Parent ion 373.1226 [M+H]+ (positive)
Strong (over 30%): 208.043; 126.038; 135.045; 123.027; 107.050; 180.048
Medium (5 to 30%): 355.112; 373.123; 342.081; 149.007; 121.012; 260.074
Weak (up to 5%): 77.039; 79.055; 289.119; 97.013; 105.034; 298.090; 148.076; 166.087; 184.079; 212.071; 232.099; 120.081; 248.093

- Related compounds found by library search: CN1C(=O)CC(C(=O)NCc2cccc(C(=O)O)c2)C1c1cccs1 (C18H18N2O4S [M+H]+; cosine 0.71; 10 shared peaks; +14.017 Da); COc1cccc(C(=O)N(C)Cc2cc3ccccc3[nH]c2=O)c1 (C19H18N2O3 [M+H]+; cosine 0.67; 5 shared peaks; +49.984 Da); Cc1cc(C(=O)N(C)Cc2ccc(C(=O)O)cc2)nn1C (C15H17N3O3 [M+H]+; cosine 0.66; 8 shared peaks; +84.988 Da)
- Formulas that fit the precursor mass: C11H22ClFN6O3S (+1.8 ppm), C19H20N2O4S (+2.5 ppm), C14H18ClF5N4 (+3.5 ppm); 126 CHNOPSFCl formulas within 10 ppm
- Molecular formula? C19H20N2O4S
- What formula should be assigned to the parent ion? C19H21N2O4S+
- Formula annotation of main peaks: 208.043 C10H10NO2S+, 135.045 C8H7O2+, 126.038 C6H8NS+
- Any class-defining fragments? 77.039 = phenyl
- What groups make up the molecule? carboxylic acid; amide; lactam; benzene ring; thiophene
- Elucidated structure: CN(Cc1ccc(C(=O)O)cc1)C(=O)C1CC(=O)N(C)C1c1cccs1
- MS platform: Bruker timsTOF Pro 2
- Energy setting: 20/40/60 eV combined
- Collision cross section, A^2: 206.8
